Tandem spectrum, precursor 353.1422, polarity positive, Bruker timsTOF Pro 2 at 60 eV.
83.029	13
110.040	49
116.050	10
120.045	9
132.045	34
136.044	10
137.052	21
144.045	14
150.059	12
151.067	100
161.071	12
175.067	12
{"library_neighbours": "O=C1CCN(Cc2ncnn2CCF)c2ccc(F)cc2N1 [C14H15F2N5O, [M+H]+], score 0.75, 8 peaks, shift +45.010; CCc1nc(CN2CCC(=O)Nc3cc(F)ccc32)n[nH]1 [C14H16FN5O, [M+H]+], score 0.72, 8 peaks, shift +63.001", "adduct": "[M+H]+", "formula": "C19H17FN4O2", "fragments": "175.067 C10H8FN2+, 161.071 C9H9N2O+, 151.067 C8H8FN2+, 150.059 C8H7FN2+, 137.052 C7H6FN2+, 136.044 C7H5FN2+, 120.045 C7H6NO+, 110.040 C6H5FN+", "rdbe": "13", "smiles": "Cn1c(CN2CCC(=O)Nc3cc(F)ccc32)nc2ccccc2c1=O", "name": "8-fluoro-5-[(3-methyl-4-oxo-3,4-dihydroquinazolin-2-yl)methyl]-2,3,4,5-tetrahydro-1H-1,5-benzodiazepin-2-one"}
